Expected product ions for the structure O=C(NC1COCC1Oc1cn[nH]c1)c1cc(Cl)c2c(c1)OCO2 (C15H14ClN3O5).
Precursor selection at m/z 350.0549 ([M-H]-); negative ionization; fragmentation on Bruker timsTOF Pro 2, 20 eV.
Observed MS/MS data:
# >30%
350.055, 197.996
# 5-30%
240.007, 320.045, 295.049, 151.051, 266.023
# <5%
121.040, 198.981, 293.034, 82.018, 323.045, 194.057
